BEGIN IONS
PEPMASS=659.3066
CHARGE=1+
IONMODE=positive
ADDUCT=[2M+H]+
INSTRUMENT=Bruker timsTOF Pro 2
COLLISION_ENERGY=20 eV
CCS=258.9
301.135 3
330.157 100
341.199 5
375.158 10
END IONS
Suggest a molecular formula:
C16H19N5O3
